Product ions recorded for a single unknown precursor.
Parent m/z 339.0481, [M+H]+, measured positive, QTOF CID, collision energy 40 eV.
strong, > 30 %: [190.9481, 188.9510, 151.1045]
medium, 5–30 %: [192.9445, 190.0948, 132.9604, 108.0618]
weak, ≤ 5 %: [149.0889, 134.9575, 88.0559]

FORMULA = C13H14Cl2F2N2O2
GROUPS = amide, phenol, tertiary amine, benzene ring, piperazine, aryl chloride
SMILES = FC(F)CN1CCN(C(=O)c2c(O)cc(Cl)cc2Cl)CC1
